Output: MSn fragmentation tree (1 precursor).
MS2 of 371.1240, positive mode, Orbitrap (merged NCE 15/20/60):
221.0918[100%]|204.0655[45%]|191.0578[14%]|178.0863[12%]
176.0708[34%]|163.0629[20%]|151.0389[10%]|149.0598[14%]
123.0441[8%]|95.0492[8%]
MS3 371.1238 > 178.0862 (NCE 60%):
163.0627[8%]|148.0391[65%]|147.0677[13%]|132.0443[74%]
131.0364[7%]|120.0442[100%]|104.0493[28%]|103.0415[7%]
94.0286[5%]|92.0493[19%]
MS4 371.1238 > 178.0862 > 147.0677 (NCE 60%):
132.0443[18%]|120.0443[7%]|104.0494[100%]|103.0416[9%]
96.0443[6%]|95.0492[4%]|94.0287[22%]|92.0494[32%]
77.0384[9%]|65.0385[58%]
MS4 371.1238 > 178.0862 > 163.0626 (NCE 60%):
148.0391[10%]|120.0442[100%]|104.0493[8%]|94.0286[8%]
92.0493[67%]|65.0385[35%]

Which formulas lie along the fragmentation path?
C19H19N2O6+ -(C9H7NO4)-> C10H12NO2+ -(CH3O)-> C9H9NO+
C19H19N2O6+ -(C9H7NO4)-> C10H12NO2+ -(CH3)-> C9H9NO2+
{"adduct": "[M+H]+", "formula": "C19H18N2O6", "class": "Organic acids and derivatives / Carboxylic acids and derivatives", "smiles": "COc1ccc(OC)c2[nH]c(C(=O)NC(C(=O)O)c3ccc(O)cc3)cc12"}
